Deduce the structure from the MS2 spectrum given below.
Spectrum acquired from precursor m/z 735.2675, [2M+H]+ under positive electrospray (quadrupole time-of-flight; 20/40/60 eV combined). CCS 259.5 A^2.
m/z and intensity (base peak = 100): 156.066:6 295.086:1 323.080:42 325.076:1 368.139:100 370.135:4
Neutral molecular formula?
C17H22ClN3O4
Chemical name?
2-{1-[1-(4-chlorophenyl)-5-oxopyrrolidin-3-yl]-N-[2-(dimethylamino)ethyl]formamido}acetic acid
Molecular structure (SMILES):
CN(C)CCN(CC(=O)O)C(=O)C1CC(=O)N(c2ccc(Cl)cc2)C1
